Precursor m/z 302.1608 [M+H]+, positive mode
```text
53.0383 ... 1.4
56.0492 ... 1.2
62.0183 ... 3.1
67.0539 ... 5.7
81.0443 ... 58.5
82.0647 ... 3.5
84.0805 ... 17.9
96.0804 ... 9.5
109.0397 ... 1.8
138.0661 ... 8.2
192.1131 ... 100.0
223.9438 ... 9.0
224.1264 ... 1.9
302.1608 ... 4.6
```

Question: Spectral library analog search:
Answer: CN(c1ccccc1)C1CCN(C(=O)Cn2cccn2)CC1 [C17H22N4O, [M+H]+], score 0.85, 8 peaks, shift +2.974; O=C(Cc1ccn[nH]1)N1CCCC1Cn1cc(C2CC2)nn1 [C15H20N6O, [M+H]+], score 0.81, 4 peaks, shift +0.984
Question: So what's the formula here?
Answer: C15H19N5O2
Question: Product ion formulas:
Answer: 192.1131 C10H14N3O+, 138.0661 C6H8N3O+, 96.0804 C6H10N+, 84.0805 C5H10N+, 81.0443 C4H5N2+
Question: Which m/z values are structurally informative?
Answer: 84.0805 = tetrahydropyridinium (piperidine type)
Question: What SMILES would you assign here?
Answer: Cc1ccc(OC2CCCN(C(=O)Cn3cccn3)C2)nn1
Question: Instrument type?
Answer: Orbitrap ID-X
Question: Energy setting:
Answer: merged NCE 15/20/60
